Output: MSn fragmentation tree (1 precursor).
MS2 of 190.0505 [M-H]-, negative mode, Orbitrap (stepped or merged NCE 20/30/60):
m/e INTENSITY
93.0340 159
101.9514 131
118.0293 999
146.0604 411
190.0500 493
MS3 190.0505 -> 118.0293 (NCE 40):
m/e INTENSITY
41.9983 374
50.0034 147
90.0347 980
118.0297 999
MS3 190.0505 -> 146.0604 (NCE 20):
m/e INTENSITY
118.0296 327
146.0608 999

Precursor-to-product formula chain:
C10H8NO3- -(C3H4O2)-> C7H4NO-
C10H8NO3- -(CO2)-> C9H8NO-
1. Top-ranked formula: C10H9NO3
2. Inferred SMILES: O=C(O)CCc1nc2ccccc2o1
3. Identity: 3-(1,3-benzoxazol-2-yl)propanoic acid
